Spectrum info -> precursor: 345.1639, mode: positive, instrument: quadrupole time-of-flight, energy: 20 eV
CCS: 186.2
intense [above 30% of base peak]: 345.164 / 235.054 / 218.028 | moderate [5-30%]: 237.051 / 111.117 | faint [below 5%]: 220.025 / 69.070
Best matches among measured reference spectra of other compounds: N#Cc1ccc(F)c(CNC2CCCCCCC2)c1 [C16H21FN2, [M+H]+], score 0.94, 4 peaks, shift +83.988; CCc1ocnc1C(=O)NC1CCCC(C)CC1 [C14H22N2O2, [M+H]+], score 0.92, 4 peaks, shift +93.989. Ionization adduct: [M+H]+. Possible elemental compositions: C19H24N2O2S (+2.3 ppm), C14H24F4N2OS (+6.0 ppm), C17H23F3N2S (+9.4 ppm); 64 CHNOPSFCl formulas within 10 ppm. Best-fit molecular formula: C19H24N2O2S. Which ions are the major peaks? 237.051 C14H9N2S+, 218.028 C11H8NO2S+, 111.117 C8H15+. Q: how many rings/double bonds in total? 9. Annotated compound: 3-(4-{[(2,2-dimethylcyclohexyl)amino]methyl}-1,3-thiazol-2-yl)benzoic acid. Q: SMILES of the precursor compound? CC1(C)CCCCC1NCc1csc(-c2cccc(C(=O)O)c2)n1.
